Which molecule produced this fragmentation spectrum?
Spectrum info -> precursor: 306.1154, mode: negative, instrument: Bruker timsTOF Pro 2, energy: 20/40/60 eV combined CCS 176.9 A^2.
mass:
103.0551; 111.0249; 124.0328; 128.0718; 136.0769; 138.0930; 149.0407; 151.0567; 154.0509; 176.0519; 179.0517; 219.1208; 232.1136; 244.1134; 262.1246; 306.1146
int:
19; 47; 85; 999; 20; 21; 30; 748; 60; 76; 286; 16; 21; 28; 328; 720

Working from [M-H]-: M = 306.1154 + 1.0073 = 307.1227 Da.
formula_candidates=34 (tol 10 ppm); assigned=C16H18FNO4; error=+2.2 ppm; rdbe=8
The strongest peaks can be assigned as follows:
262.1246 C15H17FNO2-, loss of carbon dioxide (CO2)
179.0517 C10H8FO2-, loss of C6H9NO2
176.0519 C10H7FNO-, loss of C6H10O3
154.0509 C7H8NO3-, loss of C9H9FO
151.0567 C9H8FO-, loss of C7H9NO3
149.0407 C9H6FO-, loss of C7H11NO3
128.0718 C6H10NO2-, loss of C10H7FO2
124.0328 C7H5FO-, loss of C9H12NO3
111.0249 C6H4FO-, loss of C10H13NO3
Confirmed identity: 3-cyclopropyl-2-[(7-fluoro-3,4-dihydro-2H-1-benzopyran-3-yl)formamido]propanoic acid, C16H18FNO4, O=C(NC(CC1CC1)C(=O)O)C1COc2cc(F)ccc2C1
